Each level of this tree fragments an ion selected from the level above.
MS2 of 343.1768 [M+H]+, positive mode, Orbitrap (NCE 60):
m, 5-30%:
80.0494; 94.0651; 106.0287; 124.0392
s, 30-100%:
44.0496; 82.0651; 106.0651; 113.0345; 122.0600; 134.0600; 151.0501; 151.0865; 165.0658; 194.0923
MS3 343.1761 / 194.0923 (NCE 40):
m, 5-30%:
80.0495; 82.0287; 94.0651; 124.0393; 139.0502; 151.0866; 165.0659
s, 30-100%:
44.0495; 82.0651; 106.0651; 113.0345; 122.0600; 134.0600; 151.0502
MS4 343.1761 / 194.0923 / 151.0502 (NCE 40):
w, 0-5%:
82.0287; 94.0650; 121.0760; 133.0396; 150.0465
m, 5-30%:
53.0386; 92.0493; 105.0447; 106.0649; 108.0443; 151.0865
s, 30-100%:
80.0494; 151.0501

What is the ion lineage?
C18H23N4O3+, minus C9H11NO gives C9H12N3O2+, minus C2H5N gives C7H7N2O2+
Formula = C18H22N4O3
Smiles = C1CN(CC(=O)Nc2cc(C)cc(C)c2)CC1c1cc(=O)[nH]c(=O)[nH]1
